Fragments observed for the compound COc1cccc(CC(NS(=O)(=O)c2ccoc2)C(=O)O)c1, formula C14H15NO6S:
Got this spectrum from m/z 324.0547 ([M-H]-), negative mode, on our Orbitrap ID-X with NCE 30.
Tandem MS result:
{"data": [[67.018,156,"C4H3O-"],[130.980,999,"C4H3O3S-"],[145.991,295,"C4H4NO3S-"],[177.055,37,"C10H9O3-"],[324.054,33,"C14H14NO6S-"]]}
